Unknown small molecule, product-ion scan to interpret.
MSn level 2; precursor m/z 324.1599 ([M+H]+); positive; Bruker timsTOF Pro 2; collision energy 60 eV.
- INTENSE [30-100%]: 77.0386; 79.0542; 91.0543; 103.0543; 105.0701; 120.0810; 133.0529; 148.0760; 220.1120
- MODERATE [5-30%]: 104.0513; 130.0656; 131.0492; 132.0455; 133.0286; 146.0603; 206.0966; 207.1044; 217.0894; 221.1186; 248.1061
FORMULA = C20H21NO3
SMILES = CCN(C(=O)C1Cc2ccccc2C(=O)O1)c1cc(C)ccc1C
